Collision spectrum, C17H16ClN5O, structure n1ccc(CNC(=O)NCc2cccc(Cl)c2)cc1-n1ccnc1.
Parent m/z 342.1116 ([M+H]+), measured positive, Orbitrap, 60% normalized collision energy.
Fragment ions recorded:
mz=146.071, int=5, label=C8H8N3+; mz=151.050, int=9; mz=158.071, int=8, label=C9H8N3+; mz=159.079, int=44, label=C9H9N3+; mz=165.066, int=24; mz=174.066, int=14; mz=175.098, int=8, label=C9H11N4+; mz=201.077, int=100, label=C10H9N4O+
